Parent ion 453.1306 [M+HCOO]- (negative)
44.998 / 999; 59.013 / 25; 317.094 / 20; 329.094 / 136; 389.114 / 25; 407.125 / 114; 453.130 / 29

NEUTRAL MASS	408.1340
CANDIDATE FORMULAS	C11H25FN4O9S (-0.6 ppm), C19H27ClF2O3S (-3.3 ppm), C21H25ClO6 (-3.8 ppm); 95 CHNOPSFCl formulas within 5 ppm
FORMULA	C21H25ClO6
FRAGMENTS	407.125 C21H24ClO6-, 329.094 C19H18ClO3-
NEUTRAL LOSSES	CH2O2 (formic acid from the adduct) to 407.125
RDBE	9
NAME	Dapagliflozin
SMILES	CCOc1ccc(Cc2cc(C3OC(CO)C(O)C(O)C3O)ccc2Cl)cc1
INSTRUMENT	Orbitrap ID-X
COLLISION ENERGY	NCE 20
